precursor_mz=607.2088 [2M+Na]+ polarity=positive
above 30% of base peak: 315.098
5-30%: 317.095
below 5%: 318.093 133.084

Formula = C14H17ClN4O
Instrument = Bruker timsTOF Pro 2
Collision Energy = stepped 20/40/60 eV
Ccs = 235.5
